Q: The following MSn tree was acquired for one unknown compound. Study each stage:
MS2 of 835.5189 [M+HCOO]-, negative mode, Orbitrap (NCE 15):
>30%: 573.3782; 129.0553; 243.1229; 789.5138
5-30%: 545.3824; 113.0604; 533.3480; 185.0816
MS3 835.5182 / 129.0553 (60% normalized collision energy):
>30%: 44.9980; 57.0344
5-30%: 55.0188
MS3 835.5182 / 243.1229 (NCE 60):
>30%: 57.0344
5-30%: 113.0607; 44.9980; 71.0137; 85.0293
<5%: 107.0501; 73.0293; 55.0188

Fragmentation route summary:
C46H75O13-, minus C40H66O10 gives C6H9O3-
{"formula": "C45H74O11", "smiles": "CCC1C=CC=CCC(C)C(O)C(C)(O)C(=O)C(C)C(O)C(C)C(=O)C(C)C(O)C(C)C=CC(=O)OC2C(C)C(CC1)OC1(CCC(C)C(CC(C)O)O1)C2C", "name": "Oligomycin A", "main_family": "Streptomycetaceae"}
